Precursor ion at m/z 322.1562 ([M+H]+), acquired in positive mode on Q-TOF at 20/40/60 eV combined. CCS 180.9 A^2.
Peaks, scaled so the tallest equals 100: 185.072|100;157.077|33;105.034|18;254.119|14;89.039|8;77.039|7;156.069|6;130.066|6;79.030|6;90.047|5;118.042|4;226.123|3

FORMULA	C19H19N3O2
NAME	N-(2-ethoxyphenyl)-4-[(1H-pyrazol-1-yl)methyl]benzamide
SMILES	CCOc1ccccc1NC(=O)c1ccc(Cn2cccn2)cc1
